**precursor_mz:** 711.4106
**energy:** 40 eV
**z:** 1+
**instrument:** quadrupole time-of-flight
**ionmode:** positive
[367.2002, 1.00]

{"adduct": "[2M+Na]+", "neutral_mass": "344.2100", "formula": "C20H28N2O3", "fragments": "367.2002 C20H28N2NaO3+"}
